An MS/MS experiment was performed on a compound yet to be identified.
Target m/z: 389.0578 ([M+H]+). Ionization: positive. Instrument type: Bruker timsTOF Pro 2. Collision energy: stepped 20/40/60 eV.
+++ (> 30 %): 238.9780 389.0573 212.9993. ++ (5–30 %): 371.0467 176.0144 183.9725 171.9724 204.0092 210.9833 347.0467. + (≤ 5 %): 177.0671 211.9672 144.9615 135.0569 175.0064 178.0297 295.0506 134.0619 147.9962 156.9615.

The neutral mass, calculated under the [M+H]+ assumption, is 389.0578 - 1.0073 = 388.0505 Da.
Of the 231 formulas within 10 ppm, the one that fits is C18H14Cl2N4O2 (+2.9 ppm, RDBE 13).
Identify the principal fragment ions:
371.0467 C18H13Cl2N4O+, loss of water (H2O)
347.0467 C16H13Cl2N4O+, loss of ketene (C2H2O)
238.9780 C10H5Cl2N2O+, loss of C8H10N2O
212.9993 C9H7Cl2N2+, loss of C9H8N2O2
210.9833 C9H5Cl2N2+, loss of C9H10N2O2
144.9615 C6H3Cl2+, loss of C12H12N4O2
Substructures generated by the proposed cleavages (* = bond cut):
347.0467 *Nc1cccc(NC(=O)c2cnn(-c3ccc(Cl)cc3Cl)c2)c1
238.9780 *C(=O)c1cnn(-c2ccc(Cl)cc2Cl)c1
212.9993 *c1cnn(-c2ccc(Cl)cc2Cl)c1
210.9833 *c1cnn(-c2ccc(Cl)cc2Cl)c1
Final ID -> c1ccc(NC(C)=O)cc1NC(=O)c1cnn(-c2ccc(Cl)cc2Cl)c1 | C18H14Cl2N4O2
